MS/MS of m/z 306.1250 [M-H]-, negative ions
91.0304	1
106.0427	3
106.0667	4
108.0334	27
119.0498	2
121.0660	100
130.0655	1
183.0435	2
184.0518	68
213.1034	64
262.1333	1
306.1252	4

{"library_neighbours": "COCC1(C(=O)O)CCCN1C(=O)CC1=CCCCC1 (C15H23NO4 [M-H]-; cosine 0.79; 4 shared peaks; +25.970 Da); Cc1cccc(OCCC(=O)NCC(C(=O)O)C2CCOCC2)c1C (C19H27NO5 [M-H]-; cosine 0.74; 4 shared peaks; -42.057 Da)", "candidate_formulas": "C18H17N3O2 (+0.7 ppm), C12H19F2N3O4 (-6.8 ppm), C11H22N3O5P (+8.4 ppm), C13H23FNO4P (-8.5 ppm), C14H23ClFNO3 (-9.0 ppm); 30 CHNOPSFCl formulas within 10 ppm", "formula": "C18H17N3O2", "precursor_ion": "C18H16N3O2-", "fragments": "213.1034 C13H13N2O-; 184.0518 C10H6N3O-; 121.0660 C8H9O-", "smiles": "Cc1cccc(Oc2ncccc2NC(=O)c2ccc[nH]2)c1C", "name": "N-[2-(2,3-dimethylphenoxy)pyridin-3-yl]-1H-pyrrole-2-carboxamide", "instrument": "Bruker timsTOF Pro 2", "collision_energy": "20/40/60 eV combined", "ccs": "176.0"}
